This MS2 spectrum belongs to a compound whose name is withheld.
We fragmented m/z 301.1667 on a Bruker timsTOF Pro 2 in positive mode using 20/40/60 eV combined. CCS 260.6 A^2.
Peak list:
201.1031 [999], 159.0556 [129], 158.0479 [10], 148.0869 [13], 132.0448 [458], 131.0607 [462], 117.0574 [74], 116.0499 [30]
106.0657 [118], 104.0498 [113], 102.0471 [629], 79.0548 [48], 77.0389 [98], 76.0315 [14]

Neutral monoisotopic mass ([M+H]+): 301.1667 - 1.0073 = 300.1594 Da
Accurate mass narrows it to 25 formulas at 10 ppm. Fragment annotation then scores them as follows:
C9H20N10S +0.4 ppm, 50%
C16H20N4O2 +2.7 ppm, 100%
C11H21ClN8 +5.5 ppm, 85%
C9H17FN10O +7.8 ppm, 96%
C11H18F2N8 -9.4 ppm, 50%
Most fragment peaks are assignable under C16H20N4O2, so it is kept (+2.7 ppm, RDBE 9).
Assign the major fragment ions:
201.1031 C12H13N2O+, loss of C4H8N2O
159.0556 C9H7N2O+, loss of C7H14N2O
132.0448 C8H6NO+, loss of C8H15N3O
131.0607 C8H7N2+, loss of C8H14N2O2
106.0657 C7H8N+, loss of C9H13N3O2
Rough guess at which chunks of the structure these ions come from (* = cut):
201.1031 *C(c1ccccc1)c1noc(CCC)n1
159.0556 *c1nc(C(*)c2ccccc2)no1
132.0448 *C(=O)NC(*)c1ccccc1
106.0657 *NC(*)c1ccccc1
We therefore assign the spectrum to CCCc1nc(C(NC(=O)NC2CC2)c2ccccc2)no1, a compound of formula C16H20N4O2.
